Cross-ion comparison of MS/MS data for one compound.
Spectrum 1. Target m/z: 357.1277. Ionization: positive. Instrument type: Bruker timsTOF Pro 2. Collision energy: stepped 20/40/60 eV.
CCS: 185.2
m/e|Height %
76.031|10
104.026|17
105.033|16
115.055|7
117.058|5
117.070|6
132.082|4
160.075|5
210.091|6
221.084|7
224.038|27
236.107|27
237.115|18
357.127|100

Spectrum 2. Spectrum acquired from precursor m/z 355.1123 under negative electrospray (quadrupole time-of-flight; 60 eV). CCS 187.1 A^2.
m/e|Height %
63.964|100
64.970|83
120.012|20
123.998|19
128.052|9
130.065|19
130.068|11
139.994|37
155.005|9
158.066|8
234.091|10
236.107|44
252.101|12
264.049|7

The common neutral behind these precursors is 356.1204 from 357.1277 as [M+H]+; 356.1196 from 355.1123 as [M-H]-.
Proposed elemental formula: C19H20N2O3S. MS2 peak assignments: from the [M+H]+ precursor, 237.115 C16H15NO+, 236.107 C16H14NO+, 224.038 C10H10NO3S+, 105.033 C7H5O+, 104.026 C7H4O+. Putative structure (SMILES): O=C(c1cccc(S(=O)(=O)NC2CC2)c1)N1CCc2ccccc2C1.
